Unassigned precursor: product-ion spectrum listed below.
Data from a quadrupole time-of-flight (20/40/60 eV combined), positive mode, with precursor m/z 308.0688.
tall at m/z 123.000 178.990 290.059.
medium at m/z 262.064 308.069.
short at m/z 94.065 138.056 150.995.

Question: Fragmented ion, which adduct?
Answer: [M+H]+
Question: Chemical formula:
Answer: C15H14ClNO4
Question: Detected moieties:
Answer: carboxylic acid; amide; benzene ring; piperidine; furan; aryl chloride
Question: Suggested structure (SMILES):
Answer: Clc1ccc2oc(C(=O)N3CCCC(C(=O)O)C3)cc2c1
